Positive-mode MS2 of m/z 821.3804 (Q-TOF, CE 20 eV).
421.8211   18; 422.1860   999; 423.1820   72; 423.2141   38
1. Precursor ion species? [2M+Na]+
2. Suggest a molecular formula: C22H26FN3O3
